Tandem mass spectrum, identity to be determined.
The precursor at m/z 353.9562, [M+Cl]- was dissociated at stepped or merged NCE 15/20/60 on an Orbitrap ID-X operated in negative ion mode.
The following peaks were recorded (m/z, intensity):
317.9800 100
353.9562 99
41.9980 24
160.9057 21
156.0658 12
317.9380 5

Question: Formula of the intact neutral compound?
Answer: C11H14BrNO3S
Question: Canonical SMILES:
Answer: O=C(NCC1(O)CCOCC1)c1cc(Br)cs1
